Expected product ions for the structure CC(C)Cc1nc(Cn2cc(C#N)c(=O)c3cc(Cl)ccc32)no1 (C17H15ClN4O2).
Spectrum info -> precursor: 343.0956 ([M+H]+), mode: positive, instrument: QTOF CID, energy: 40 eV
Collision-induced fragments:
strong (>30%): 139.0869 343.0968 109.0893 217.0173
medium (5-30%): 205.0162 260.0226 244.0283 232.0277 259.0387 69.0706 204.0089 67.0424 229.0165 230.0234 97.0399 243.0204
Ion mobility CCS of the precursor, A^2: 182.5
